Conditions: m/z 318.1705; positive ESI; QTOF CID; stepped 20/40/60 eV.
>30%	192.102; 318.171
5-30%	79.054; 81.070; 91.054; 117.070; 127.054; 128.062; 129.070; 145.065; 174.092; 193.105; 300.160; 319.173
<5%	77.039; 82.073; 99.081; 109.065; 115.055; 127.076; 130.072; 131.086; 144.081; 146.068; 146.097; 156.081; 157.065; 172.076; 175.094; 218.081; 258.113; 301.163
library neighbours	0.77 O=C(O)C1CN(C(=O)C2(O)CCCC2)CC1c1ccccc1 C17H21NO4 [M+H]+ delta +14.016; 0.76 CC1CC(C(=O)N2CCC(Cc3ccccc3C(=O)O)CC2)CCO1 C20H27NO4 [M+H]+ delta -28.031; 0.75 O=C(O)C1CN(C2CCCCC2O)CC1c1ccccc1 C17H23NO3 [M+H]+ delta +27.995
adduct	[M+H]+
neutral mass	317.1627
candidate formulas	C18H23NO4 (+1.6 ppm), C11H20F5N5 (-2.1 ppm), C13H23F4NO3 (+5.7 ppm), C16H20FN5O (-6.2 ppm), C13H21F2N5O2 (-9.8 ppm); 26 CHNOPSFCl formulas within 10 ppm
formula	C18H23NO4
diagnostic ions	91.054 = benzyl/tropylium
smiles	CC1CC(C(=O)N2CC(C(=O)O)C(c3ccccc3)C2)CCO1
